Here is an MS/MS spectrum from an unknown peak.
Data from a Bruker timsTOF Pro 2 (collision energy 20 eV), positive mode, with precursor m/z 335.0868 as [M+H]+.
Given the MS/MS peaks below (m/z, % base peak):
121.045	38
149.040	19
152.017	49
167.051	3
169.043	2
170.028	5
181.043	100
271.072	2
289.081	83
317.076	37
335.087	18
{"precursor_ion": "C16H16FN2O3S+", "fragments": "317.076 C16H14FN2O2S+, 289.081 C15H14FN2OS+, 181.043 C8H9N2OS+, 152.017 C7H6NOS+, 121.045 C8H6F+", "formula": "C16H15FN2O3S", "smiles": "O=C(NCC(C(=O)O)c1ccc(F)cc1)c1csc(C2CC2)n1", "name": "3-[(2-cyclopropyl-1,3-thiazol-4-yl)formamido]-2-(4-fluorophenyl)propanoic acid"}
